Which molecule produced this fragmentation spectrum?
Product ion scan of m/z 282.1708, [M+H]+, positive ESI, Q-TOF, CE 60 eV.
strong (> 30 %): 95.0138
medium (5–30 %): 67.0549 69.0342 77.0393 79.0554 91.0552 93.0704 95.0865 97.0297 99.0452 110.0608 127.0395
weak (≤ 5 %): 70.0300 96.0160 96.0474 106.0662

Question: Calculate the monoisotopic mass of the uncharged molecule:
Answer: 281.1627
Question: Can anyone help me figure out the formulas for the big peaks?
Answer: 97.0297 C5H5O2+, 95.0138 C5H3O2+, 77.0393 C6H5+
Question: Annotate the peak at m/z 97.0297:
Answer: C5H5O2+
Question: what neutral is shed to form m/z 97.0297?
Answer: C10H19NO2
Question: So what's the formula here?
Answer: C15H23NO4
Question: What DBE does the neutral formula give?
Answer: 5
Question: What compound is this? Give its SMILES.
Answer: COC(=O)C1(C(=O)N2CCOCC(C3CCC3)C2)CC1
